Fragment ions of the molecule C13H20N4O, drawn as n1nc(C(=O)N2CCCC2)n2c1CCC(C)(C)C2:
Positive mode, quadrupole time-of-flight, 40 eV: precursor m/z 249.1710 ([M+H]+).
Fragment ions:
72.0812=3(C4H10N+) 94.0656=4 95.0608=3 96.0562=5(C4H6N3+) 98.0605=25(C5H8NO+)
108.0561=5(C5H6N3+) 109.0766=4 122.0354=4(C5H4N3O+) 136.0505=3(C6H6N3O+) 136.0874=17(C7H10N3+)
150.1028=8(C8H12N3+) 178.0978=100(C9H12N3O+) 180.1020=9(C8H12N4O+) 193.1083=3(C9H13N4O+) 249.1714=45(C13H21N4O+)
CCS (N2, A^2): 160.7
